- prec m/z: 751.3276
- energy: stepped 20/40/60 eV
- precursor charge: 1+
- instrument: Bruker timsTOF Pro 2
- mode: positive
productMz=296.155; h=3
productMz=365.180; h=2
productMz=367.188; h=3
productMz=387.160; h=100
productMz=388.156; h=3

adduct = [2M+Na]+
neutral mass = 364.1699
formula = C21H21FN4O
rdbe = 13
groups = amide, tertiary amine, benzene ring, piperazine, imidazole, aryl fluoride
smiles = O=C(c1cncn1-c1ccccc1)N1CCN(Cc2ccccc2F)CC1
